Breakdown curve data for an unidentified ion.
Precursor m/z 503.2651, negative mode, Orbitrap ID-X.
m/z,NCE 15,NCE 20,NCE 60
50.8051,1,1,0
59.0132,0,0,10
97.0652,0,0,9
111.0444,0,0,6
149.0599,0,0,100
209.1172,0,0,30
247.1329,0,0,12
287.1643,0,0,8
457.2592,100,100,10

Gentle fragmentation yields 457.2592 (C27H37O6-) as the main ion, while stronger fragmentation makes 149.0599 (C9H9O2-) the main ion.
{"adduct": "[M+HCOO]-", "fragments": "457.2592 C27H37O6-; 247.1329 C15H19O3-; 209.1172 C12H17O3-; 149.0599 C9H9O2-; 59.0132 C2H3O2-", "formula": "C27H38O6", "class": "Lipids and lipid-like molecules > Prenol lipids", "smiles": "CC(CCC(=O)O)C1CC(=O)C2(C)C3=C(C(=O)CC12C)C1(C)CCC(=O)C(C)(C)C1CC3O", "name": "lucidenic acid A", "main_family": "Ganodermataceae"}
